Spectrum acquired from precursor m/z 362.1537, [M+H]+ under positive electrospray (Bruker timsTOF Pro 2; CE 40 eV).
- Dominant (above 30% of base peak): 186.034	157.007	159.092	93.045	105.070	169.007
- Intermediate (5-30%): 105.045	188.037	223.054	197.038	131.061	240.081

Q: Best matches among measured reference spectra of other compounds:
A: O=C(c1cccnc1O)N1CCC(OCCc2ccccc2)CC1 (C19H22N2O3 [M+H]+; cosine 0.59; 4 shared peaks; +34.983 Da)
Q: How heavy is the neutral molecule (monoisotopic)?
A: 361.1460
Q: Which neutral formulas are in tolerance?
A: C26H19NO (-0.7 ppm), C18H23N3O3S (+1.1 ppm), C10H24FN5O6S (+9.1 ppm); 76 CHNOPSFCl formulas within 10 ppm
Q: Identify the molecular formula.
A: C18H23N3O3S
Q: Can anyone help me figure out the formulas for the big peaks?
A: 159.092 C10H11N2+, 157.007 C5H5N2O2S+, 93.045 C5H5N2+
Q: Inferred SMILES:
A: NS(=O)(=O)c1cccnc1N1CCC(OCCc2ccccc2)CC1
